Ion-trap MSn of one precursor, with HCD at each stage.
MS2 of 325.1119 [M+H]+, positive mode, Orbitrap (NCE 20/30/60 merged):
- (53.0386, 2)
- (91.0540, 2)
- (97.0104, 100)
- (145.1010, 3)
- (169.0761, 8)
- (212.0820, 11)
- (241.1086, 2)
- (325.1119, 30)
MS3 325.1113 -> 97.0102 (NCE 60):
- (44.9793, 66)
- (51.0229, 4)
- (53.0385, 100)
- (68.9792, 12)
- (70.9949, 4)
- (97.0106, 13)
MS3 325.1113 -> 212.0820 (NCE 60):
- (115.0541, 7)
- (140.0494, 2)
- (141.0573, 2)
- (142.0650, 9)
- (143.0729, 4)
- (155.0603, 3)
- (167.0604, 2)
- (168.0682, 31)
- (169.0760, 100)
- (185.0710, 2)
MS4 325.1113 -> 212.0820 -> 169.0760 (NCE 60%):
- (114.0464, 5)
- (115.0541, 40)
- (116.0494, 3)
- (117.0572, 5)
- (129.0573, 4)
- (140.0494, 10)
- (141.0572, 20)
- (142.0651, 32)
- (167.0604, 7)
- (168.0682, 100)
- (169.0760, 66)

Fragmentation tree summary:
C17H17N4OS+ -(C12H12N4O)-> C5H5S+
C17H17N4OS+ -(C5H7NS)-> C12H10N3O+ -(CHNO)-> C11H9N2+
{"formula": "C17H16N4OS", "smiles": "O=C(NCc1cccs1)NCc1cccnc1-c1cccnc1"}
